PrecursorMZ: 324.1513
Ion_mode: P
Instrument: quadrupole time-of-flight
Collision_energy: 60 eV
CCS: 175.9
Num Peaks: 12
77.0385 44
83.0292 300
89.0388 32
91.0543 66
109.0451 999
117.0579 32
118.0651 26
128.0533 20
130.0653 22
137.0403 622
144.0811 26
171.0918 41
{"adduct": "[M+H]+", "formula": "C19H18FN3O", "fragments": "171.0918 C11H11N2+, 137.0403 C8H6FO+, 109.0451 C7H6F+, 91.0543 C7H7+, 77.0385 C6H5+", "diagnostic_ions": "109.0451 = fluorobenzyl, 77.0385 = phenyl", "smiles": "Cc1cccc(C(=O)NCCc2ccn(-c3ccccc3)n2)c1F", "name": "2-fluoro-3-methyl-N-[2-(1-phenyl-1H-pyrazol-3-yl)ethyl]benzamide"}
